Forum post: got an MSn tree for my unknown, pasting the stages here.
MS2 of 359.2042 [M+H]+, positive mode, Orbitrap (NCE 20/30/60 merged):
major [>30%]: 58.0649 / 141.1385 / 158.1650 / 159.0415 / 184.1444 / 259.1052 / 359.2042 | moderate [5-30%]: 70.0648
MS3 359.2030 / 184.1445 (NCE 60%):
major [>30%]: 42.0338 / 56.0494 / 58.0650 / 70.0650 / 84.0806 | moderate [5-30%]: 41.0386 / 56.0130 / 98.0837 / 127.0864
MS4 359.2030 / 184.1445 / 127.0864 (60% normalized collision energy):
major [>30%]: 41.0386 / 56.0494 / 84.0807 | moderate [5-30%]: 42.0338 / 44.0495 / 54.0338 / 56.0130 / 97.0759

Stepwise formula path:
C17H26F3N4O+, minus C8H8F3N gives C9H18N3O+, minus C3H7N gives C6H11N2O+
What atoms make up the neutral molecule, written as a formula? C17H25F3N4O
In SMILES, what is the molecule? CC(CN1CCN(C)CC1)NC(=O)NCc1cccc(C(F)(F)F)c1
